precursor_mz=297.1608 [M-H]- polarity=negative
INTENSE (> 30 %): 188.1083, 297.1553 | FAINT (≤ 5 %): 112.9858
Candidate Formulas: C18H22N2O2 (-0.2 ppm), C15H26ClF3 (+1.9 ppm), C12H28Cl2N4 (-3.4 ppm); 12 CHNOPSFCl formulas within 5 ppm
Formula: C18H22N2O2
Fragments: 188.1083 C12H14NO-
Smiles: Cc1noc(C)c1CNC(=O)CC1CCCc2ccccc21
Instrument: Orbitrap ID-X
Collision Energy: NCE 20
